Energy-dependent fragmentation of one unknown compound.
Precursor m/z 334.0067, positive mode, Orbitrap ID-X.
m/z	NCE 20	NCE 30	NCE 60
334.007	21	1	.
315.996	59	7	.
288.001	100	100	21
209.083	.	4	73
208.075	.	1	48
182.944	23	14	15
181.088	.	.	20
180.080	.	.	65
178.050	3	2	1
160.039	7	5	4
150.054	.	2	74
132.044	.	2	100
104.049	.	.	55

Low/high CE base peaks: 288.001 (C14H11BrNO+) / 132.044 (C8H6NO+).
1. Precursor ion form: [M+H]+
2. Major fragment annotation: 315.996 C15H11BrNO2+; 288.001 C14H11BrNO+; 209.083 C14H11NO+; 208.075 C14H10NO+; 182.944 C7H4BrO+; 181.088 C13H11N+; 180.080 C13H10N+; 150.054 C8H8NO2+
3. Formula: C15H12BrNO3
4. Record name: Bromfenac
5. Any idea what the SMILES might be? c1(C(=O)c2ccc(Br)cc2)cccc(CC(=O)O)c1N
